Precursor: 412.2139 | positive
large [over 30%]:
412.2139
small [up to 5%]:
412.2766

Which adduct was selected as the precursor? [M+H]+
Which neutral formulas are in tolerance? C14H27F6N5O2 (-0.7 ppm), C25H25N5O (+1.7 ppm), C18H35Cl2N3O3 (+2.6 ppm), C19H35F2NO2S2 (-2.7 ppm), C25H33NS2 (+2.9 ppm); 38 CHNOPSFCl formulas within 5 ppm
Anyone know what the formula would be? C25H25N5O
Sum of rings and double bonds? 16
Which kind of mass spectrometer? Orbitrap ID-X
Collision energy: 20% (normalized)
